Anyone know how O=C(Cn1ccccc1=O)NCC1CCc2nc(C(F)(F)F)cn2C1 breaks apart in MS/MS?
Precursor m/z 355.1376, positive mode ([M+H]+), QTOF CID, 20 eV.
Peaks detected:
intense | 355.138 [C16H18F3N4O2+] 315.126 [C16H16FN4O2+]
moderate | 136.040 [C7H6NO2+] 335.132 [C16H17F2N4O2+] 295.119 [C16H15N4O2+]
faint | 220.106 [C9H13F3N3+] 285.115 [C15H14FN4O+]
